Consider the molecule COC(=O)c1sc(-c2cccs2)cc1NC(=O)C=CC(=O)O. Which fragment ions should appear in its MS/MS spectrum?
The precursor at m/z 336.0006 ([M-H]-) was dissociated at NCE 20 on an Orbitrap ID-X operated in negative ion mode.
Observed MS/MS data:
No.          mass/charge  rel_int      Ion
1            237.9996     100          C10H8NO2S2-
2            292.0099     9            C13H10NO3S2-
